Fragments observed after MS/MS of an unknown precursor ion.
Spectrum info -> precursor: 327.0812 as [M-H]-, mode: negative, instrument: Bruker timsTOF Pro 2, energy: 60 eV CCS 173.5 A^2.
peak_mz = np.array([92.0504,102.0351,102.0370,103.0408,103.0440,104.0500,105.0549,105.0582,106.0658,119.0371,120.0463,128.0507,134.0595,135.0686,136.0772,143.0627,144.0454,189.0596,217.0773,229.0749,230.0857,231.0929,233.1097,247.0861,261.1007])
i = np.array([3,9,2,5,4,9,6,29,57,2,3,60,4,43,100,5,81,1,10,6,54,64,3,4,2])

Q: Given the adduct [M-H]-, what is the neutral mass? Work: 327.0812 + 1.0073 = 328.0885 Da.
Accurate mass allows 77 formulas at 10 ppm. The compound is C17H16N2O3S (+1.0 ppm, 11 rings plus double bonds).
Assigned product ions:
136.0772 C8H10NO-, loss of C9H5NO2S
135.0686 C8H9NO-, loss of C9H6NO2S
134.0595 C8H8NO-, loss of C9H7NO2S
128.0507 C9H6N-, loss of C8H9NO3S
106.0658 C7H8N-, loss of C10H7NO3S
105.0582 C7H7N-, loss of C10H8NO3S
104.0500 C7H6N-, loss of C10H9NO3S
103.0440 C7H5N-, loss of C10H10NO3S
102.0351 C7H4N-, loss of C10H11NO3S
Q: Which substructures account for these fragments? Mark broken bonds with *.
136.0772 *Nc1cccc(COC)c1
135.0686 *Nc1cccc(COC)c1
134.0595 *Nc1cccc(COC)c1
128.0507 *c1cccc2ncccc12
Annotation: COCc1cccc(NS(=O)(=O)c2cccc3ncccc23)c1, C17H16N2O3S
